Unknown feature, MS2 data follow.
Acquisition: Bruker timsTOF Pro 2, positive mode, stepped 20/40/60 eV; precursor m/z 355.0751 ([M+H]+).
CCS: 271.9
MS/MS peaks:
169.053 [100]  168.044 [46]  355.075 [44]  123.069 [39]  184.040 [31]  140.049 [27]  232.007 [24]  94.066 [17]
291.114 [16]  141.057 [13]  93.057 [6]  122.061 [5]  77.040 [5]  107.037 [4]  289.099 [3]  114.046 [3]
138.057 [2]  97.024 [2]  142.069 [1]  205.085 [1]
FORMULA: C18H14N2O4S
SMILES: COc1cccc(NS(=O)(=O)c2ccc3c4c(cccc24)C(=O)N3)c1
